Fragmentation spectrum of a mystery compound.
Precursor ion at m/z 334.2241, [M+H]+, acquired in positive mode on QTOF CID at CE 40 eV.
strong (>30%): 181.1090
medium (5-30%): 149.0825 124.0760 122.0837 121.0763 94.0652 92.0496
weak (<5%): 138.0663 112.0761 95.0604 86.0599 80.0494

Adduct [M+H]+ -> M = 334.2241 - 1.0073 = 333.2168 Da
12 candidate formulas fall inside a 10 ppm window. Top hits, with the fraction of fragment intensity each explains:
C17H27N5O2 +1.0 ppm, 100%
C15H26F3N5 +8.4 ppm, 96%
C12H25F2N9 -9.8 ppm, 96%
The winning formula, C17H27N5O2, shows a +1.0 ppm deviation and RDBE 7.
Proposed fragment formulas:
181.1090 C8H13N4O+, loss of C9H15NO
149.0825 C7H9N4+, loss of C10H19NO2
124.0760 C7H10NO+, loss of C10H18N4O
122.0837 C7H10N2+, loss of C10H18N3O2
121.0763 C7H9N2+, loss of C10H19N3O2
94.0652 C6H8N+, loss of C11H20N4O2
92.0496 C6H6N+, loss of C11H22N4O2
86.0599 C4H8NO+, loss of C13H20N4O
80.0494 C5H6N+, loss of C12H22N4O2
Substructure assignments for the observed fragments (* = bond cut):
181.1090 *CN1CC(OC)C(c2c[nH]nn2)C1
149.0825 *CN1CC(*)C(c2c[nH]nn2)C1
124.0760 *CC(=O)N(*)C1CCCC1
80.0494 *N(*)C1CCCC1
Solution: N-cyclopentyl-N-cyclopropyl-2-[(3S,4S)-3-methoxy-4-(1H-1,2,3-triazol-4-yl)pyrrolidin-1-yl]acetamide (C17H27N5O2), SMILES COC1CN(CC(=O)N(C2CCCC2)C2CC2)CC1c1c[nH]nn1.
The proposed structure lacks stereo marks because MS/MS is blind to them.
